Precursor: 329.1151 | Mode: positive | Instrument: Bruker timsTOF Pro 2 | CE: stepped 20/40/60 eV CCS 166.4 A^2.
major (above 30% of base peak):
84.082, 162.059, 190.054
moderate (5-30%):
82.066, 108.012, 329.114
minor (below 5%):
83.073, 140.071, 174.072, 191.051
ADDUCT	[M+H]+
FORMULA	C12H19F3N2O3S
SMILES	CS(=O)(=O)N1CCC(C(=O)NC2(C(F)(F)F)CCC2)CC1
NAME	1-methanesulfonyl-N-[1-(trifluoromethyl)cyclobutyl]piperidine-4-carboxamide
